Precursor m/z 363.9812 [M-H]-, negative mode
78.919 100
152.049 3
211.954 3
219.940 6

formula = C13H11BrF3NO3
smiles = O=C(O)C1(C(=O)NCc2ccc(Br)cc2C(F)(F)F)CC1
instrument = Bruker timsTOF Pro 2
collision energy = 60 eV
ccs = 172.4
